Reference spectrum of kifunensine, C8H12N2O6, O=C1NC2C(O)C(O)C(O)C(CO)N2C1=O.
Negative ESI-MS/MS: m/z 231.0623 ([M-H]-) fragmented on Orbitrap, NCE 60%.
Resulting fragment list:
+++ (30-100%): m/z 41.998 [CNO-],109.040 [C5H5N2O-]
++ (5-30%): m/z 111.020 [C4H3N2O2-],68.014 [C3H2NO-],94.029 [C5H4NO-]
